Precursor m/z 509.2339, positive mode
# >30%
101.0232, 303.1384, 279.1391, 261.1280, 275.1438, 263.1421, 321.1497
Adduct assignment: [M+H]+
Assigned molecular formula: C27H34F2O7
Write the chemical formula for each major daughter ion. 279.1391 C16H20FO3+; 261.1280 C16H18FO2+; 101.0232 C4H5O3+
Superclass/class: Lipids and lipid-like molecules > Steroids and steroid derivatives > Pregnane steroids
Structure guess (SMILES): CCCC(=O)OC1(C(=O)COC(C)=O)CCC2C3CC(F)C4=CC(=O)C=CC4(C)C3(F)C(O)CC21C
Which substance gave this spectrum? difluprednate
MS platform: Orbitrap ID-X
CE: NCE 20
